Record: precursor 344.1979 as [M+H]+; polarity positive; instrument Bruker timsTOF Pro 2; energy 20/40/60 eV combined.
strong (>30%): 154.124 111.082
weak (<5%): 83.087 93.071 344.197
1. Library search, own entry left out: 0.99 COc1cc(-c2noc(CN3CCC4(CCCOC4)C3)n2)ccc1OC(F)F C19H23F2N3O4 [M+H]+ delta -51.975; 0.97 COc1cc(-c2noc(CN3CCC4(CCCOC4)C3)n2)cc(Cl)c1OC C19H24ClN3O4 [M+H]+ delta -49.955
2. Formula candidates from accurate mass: C12H31ClN5O2P (+0.7 ppm), C17H30NO4P (-1.8 ppm), C19H25N3O3 (+3.0 ppm), C15H29F3NO2P (+5.3 ppm); 39 CHNOPSFCl formulas within 10 ppm
3. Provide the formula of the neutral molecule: C19H25N3O3
4. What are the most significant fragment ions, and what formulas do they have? 154.124 C9H16NO+; 111.082 C7H11O+; 83.087 C6H11+
5. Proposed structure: COc1cc(-c2noc(CN3CCC4(CCCOC4)C3)n2)ccc1C
